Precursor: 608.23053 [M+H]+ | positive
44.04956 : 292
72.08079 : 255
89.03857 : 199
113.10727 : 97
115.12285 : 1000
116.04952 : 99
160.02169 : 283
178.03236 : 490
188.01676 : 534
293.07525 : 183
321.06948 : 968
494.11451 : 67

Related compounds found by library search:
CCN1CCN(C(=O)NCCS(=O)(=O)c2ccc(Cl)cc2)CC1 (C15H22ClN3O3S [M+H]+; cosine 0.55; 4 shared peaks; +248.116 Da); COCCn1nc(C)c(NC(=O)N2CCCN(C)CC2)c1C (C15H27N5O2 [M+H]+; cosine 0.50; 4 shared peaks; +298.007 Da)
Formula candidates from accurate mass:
C32H32F3N5O2S (+0.6 ppm), C18H38FN9O9S2 (+2.4 ppm), C22H38F4N5O6PS (+2.6 ppm); 314 CHNOPSFCl formulas within 5 ppm
Empirical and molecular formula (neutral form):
C32H32F3N5O2S
Annotated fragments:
321.06948 C18H13N2O2S+, 188.01676 C10H6NOS+, 160.02169 C9H6NS+, 115.12285 C6H15N2+, 44.04956 C2H6N+
Which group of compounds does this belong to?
Benzenoids > Benzene and substituted derivatives > Anilides
Does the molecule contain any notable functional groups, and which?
amide; tertiary amine; benzene ring; pyridine; piperazine; thiophene; trifluoromethyl
Structure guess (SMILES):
CCN1CCN(Cc2ccc(NC(=O)c3ccc(C)c(NC(=O)c4cncc(-c5cccs5)c4)c3)cc2C(F)(F)F)CC1
Can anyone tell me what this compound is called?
ALW-II-41-27
Which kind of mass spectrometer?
Orbitrap ID-X, MSn scans merged into one pseudo-MS2
CE:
merged NCE 20/30/40/60
